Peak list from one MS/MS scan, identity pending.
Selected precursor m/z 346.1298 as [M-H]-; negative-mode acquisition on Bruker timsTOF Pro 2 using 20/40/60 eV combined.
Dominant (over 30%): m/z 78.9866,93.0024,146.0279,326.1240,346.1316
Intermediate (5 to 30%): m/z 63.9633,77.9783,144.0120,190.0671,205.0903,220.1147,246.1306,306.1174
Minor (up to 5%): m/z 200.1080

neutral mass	347.1367
precursor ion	C16H22F2NO3S-
fragments	326.1240 C16H21FNO3S-, 306.1174 C16H20NO3S-, 220.1147 C13H15FNO-, 190.0671 C11H9FNO-, 146.0279 C5H8NO2S-, 93.0024 C2H5O2S-, 78.9866 CH3O2S-, 63.9633 O2S-
neutral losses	FH (hydrogen fluoride) to 326.1240
formula	C16H23F2NO3S
rdbe	5
groups	amide, sulfone, benzene ring, aryl fluoride
name	N-[1-(2,4-difluorophenyl)-2,2-dimethylpropyl]-4-methanesulfonylbutanamide
smiles	CC(C)(C)C(NC(=O)CCCS(C)(=O)=O)c1ccc(F)cc1F
